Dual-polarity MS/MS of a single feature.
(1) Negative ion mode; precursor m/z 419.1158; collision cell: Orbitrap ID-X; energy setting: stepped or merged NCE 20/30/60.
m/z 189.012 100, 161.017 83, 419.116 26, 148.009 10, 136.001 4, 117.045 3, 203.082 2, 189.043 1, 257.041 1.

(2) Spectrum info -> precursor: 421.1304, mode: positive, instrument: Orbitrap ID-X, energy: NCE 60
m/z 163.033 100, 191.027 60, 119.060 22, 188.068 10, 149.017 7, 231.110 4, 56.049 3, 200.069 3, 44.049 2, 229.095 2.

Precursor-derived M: 420.1231 from 419.1158 as [M-H]-; 420.1231 from 421.1304 as [M+H]+.
Q: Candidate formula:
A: C20H19F3N4OS
Q: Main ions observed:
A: from the [M-H]- precursor, 189.012 C9H5N2OS-; 161.017 C8H5N2S-; 148.009 C7H4N2S-; 117.045 C7H5N2-
Q: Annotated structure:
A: c1ccc(C(F)(F)F)cc1N1CCN(C(=O)CSc2nc3ccccc3[nH]2)CC1
